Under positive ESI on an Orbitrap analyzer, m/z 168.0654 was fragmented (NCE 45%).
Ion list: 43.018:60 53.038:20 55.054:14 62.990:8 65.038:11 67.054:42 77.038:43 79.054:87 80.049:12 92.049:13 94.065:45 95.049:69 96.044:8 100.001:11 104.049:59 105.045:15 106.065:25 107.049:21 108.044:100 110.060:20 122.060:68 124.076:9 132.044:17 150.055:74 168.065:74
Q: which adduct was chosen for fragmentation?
[M+H]+
Give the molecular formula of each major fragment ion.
150.055 C8H8NO2+, 122.060 C7H8NO+, 108.044 C6H6NO+, 104.049 C7H6N+, 94.065 C6H8N+
Best-fit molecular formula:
C8H9NO3
Which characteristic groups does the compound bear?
carboxylic acid, pyridine
SMILES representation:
Cc1[nH]c(=O)cc(C)c1C(=O)O
